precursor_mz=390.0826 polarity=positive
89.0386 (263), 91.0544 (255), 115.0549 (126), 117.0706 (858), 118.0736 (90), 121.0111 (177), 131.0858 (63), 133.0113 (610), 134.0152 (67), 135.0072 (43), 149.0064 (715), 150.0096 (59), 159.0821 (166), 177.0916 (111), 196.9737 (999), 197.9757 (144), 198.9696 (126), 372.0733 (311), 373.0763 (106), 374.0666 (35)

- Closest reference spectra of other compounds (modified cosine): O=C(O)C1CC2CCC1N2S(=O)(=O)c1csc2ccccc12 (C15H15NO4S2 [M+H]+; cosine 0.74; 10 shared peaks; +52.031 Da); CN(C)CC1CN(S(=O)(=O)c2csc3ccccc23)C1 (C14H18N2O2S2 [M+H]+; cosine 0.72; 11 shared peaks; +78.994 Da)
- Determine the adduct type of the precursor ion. [M+H]+
- Neutral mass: 389.0756
- Give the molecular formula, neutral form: C19H19NO4S2
- Fragment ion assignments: 372.0733 C19H18NO3S2+; 196.9737 C8H5O2S2+; 177.0916 C11H13O2+; 133.0113 C8H5S+; 117.0706 C9H9+; 115.0549 C9H7+; 91.0544 C7H7+; 89.0386 C7H5+
- Neutral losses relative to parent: H2O (water) to 372.0733
- Diagnostic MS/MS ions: 91.0544 = benzyl/tropylium
- Structural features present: carboxylic acid, sulfonamide, benzene ring, thiophene
- Any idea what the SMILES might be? O=C(O)CCC(Cc1ccccc1)NS(=O)(=O)c1csc2ccccc12
- Name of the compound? 4-(1-benzothiophene-3-sulfonamido)-5-phenylpentanoic acid
- Instrument: Bruker timsTOF Pro 2
- Energy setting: 20/40/60 eV combined
- CCS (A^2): 178.7
